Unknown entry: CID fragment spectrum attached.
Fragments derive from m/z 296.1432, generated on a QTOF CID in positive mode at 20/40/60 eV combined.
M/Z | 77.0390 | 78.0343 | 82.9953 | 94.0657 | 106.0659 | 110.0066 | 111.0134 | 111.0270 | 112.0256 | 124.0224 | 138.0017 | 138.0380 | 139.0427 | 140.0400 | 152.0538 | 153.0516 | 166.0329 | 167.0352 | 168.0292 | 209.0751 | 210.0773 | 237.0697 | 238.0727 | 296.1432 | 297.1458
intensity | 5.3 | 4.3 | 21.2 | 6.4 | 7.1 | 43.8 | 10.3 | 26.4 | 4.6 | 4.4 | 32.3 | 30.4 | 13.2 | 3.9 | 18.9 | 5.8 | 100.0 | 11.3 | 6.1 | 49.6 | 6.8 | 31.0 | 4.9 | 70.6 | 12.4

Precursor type [M+H]+; M(neutral) = 296.1432 - 1.0073 = 295.1359 Da.
A 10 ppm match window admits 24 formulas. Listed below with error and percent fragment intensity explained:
C12H15F2N7 +0.8 ppm, 48%
C14H21N3O2S +1.6 ppm, 86%
C9H22ClN7S +4.5 ppm, 62%
C11H19F2N3O4 +5.3 ppm, 81%
C14H21N3O2S explains the most fragment signal, so it is taken as the formula (+1.6 ppm, 6 rings plus double bonds).
Identify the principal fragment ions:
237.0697 C11H13N2O2S+, loss of C3H9N
209.0751 C10H13N2OS+, loss of C4H9NO
166.0329 C8H8NOS+, loss of C6H14N2O
138.0380 C7H8NS+, loss of C7H14N2O2
138.0017 C6H4NOS+, loss of C8H18N2O
124.0224 C6H6NS+, loss of C8H16N2O2
112.0256 C4H4N2O2+, loss of C10H18NS
110.0066 C5H4NS+, loss of C9H18N2O2
78.0343 C5H4N+, loss of C9H18N2O2S
Pretty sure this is CCCNC(=O)CN(C)C(=O)c1ccnc(SCC)c1 - formula checks out as C14H21N3O2S.
